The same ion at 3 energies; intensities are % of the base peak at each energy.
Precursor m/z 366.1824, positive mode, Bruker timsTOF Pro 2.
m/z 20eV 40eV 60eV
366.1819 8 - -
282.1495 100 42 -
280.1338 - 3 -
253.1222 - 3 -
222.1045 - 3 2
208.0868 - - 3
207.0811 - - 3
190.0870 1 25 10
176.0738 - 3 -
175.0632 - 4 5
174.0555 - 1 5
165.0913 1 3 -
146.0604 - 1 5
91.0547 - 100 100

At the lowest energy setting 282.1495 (C18H20NO2+) is the base peak; at the highest, 91.0547 (C7H7+) is.
{"adduct": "[M+H]+", "fragments": "282.1495 C18H20NO2+; 190.0870 C11H12NO2+; 91.0547 C7H7+", "formula": "C21H23N3O3", "smiles": "COc1cc2c(cc1OC)C(c1ccccc1)N(Cc1nnc(C)o1)CC2"}
